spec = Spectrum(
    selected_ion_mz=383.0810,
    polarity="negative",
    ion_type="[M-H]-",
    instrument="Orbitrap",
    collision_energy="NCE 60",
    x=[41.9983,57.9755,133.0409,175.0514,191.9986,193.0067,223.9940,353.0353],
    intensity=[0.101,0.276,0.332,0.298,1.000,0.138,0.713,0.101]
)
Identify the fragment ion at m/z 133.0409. C7H5N2O-
Which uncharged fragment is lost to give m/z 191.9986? C10H11N2O2
What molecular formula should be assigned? C20H17ClN2O4
From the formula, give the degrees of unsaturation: 13
Which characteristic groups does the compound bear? amide; methoxy; benzene ring; aryl chloride
Annotation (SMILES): COc1cc(Cl)cc2c1OC=CC(C(=O)Nc1ccc(NC(C)=O)cc1)=C2
